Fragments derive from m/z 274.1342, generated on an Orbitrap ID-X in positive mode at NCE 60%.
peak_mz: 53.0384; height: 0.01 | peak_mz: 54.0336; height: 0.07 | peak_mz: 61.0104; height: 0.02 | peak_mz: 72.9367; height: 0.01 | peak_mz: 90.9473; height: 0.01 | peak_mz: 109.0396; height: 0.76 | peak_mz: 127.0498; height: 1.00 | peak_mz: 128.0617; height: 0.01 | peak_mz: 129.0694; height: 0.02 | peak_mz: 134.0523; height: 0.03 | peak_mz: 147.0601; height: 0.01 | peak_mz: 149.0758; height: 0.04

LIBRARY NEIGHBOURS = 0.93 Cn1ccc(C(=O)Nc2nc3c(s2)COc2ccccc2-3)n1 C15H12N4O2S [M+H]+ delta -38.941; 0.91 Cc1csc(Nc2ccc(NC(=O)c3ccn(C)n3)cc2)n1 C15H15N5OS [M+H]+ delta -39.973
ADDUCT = [M+H]+
FORMULA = C15H16FN3O
SMILES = Cn1ccc(C(=O)N2CCCC2c2cccc(F)c2)n1
